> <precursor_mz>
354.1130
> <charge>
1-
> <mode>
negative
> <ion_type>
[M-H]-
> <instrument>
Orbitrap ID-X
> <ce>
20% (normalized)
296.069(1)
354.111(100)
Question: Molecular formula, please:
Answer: C18H18ClN5O
Question: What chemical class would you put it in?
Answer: Benzene and substituted derivatives / Aniline and substituted anilines
Question: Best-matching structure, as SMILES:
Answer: N(CCCO)c1cc(-c2ccnc(Nc3cccc(Cl)c3)n2)ccn1
